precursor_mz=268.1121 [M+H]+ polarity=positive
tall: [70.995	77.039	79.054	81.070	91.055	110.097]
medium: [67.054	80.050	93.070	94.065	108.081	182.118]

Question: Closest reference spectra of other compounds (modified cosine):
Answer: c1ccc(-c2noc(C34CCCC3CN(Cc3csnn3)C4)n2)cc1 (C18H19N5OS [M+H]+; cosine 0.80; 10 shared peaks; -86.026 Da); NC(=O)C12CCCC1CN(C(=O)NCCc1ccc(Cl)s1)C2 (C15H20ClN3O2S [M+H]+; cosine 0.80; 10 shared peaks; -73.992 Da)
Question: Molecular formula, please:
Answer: C12H17N3O2S
Question: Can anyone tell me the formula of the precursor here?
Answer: C12H18N3O2S+
Question: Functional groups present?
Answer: ester, methoxy, tertiary amine, pyrrolidine
Question: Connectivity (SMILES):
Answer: COC(=O)C12CCCC1CN(Cc1csnn1)C2
Question: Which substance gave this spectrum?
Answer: methyl 2-[(1,2,3-thiadiazol-4-yl)methyl]-octahydrocyclopenta[c]pyrrole-3a-carboxylate
Question: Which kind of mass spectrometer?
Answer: Bruker timsTOF Pro 2
Question: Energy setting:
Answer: 60 eV
Question: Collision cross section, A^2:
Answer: 157.5
